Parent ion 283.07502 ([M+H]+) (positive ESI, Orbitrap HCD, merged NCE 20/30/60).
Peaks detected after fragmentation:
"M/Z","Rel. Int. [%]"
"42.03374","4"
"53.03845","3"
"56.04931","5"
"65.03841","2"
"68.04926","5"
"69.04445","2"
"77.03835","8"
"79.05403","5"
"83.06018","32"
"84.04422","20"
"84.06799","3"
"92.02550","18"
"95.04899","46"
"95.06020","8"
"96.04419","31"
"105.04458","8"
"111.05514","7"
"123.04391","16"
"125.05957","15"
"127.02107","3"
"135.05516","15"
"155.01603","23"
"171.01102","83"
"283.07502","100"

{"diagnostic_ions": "77.03835 = phenyl", "formula": "C12H14N2O4S", "rdbe": "7", "smiles": "N(Cc1ocnc1C)S(=O)(=O)c1ccc(OC)cc1"}
